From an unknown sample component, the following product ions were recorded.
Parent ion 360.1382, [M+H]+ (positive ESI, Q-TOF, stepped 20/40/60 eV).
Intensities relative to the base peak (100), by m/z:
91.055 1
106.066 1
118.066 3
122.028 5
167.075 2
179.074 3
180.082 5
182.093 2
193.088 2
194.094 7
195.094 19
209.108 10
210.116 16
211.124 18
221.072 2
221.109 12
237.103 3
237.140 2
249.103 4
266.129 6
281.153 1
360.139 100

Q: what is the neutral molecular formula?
C18H21N3O3S
Which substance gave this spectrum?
N-[4-(2,3-dihydro-1H-indol-1-yl)phenyl]-2-methanesulfonamidopropanamide
Best-matching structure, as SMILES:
O=S(C)(=O)NC(C)C(=O)Nc1ccc(N2CCc3ccccc32)cc1
